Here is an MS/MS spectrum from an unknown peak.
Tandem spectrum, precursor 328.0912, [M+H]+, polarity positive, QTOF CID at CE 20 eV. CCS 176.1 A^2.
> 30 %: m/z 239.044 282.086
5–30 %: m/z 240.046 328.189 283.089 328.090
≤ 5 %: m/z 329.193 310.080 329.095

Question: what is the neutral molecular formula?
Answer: C14H12F3N3O3
Question: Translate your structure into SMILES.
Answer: CC(NC(=O)c1ccn(-c2cccc(C(F)(F)F)c2)n1)C(=O)O
